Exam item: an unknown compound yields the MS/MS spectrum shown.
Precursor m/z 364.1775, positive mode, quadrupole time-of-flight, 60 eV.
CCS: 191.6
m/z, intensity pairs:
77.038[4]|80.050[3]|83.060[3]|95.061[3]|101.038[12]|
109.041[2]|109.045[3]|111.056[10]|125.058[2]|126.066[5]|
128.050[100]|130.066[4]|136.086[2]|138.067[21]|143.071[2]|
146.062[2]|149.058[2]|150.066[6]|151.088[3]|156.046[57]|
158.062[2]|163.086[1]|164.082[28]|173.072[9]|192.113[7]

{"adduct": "[M+H]+", "formula": "C20H21N5O2", "smiles": "Cn1ccnc(N2CCCC(NC(=O)c3cccc4cnccc34)C2)c1=O", "name": "N-[1-(4-methyl-3-oxo-3,4-dihydropyrazin-2-yl)piperidin-3-yl]isoquinoline-5-carboxamide"}
